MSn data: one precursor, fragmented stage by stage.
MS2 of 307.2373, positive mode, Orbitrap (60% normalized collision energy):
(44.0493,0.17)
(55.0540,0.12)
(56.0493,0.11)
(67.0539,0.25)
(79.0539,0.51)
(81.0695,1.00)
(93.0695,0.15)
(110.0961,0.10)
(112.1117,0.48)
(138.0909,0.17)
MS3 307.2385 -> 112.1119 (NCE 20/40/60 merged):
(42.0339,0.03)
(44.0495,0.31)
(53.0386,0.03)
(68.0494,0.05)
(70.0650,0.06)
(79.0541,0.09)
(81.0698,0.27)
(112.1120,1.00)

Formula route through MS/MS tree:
C18H31N2O2+ -(C11H17NO2)-> C7H14N+
1. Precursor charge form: [M+H-H2O]+
2. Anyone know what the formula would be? C18H32N2O3
3. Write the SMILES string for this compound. CN(CC1(O)CCCC1)C(=O)NC1CCOC2(CCCCC2)C1
